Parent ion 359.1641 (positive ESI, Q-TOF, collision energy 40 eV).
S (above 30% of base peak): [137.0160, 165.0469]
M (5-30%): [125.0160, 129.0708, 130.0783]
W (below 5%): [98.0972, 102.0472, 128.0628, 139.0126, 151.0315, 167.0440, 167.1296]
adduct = [M+H]+
formula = C19H23ClN4O
smiles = O=C(N1CCCC(Cn2cncn2)C1)C1(c2ccc(Cl)cc2)CCC1
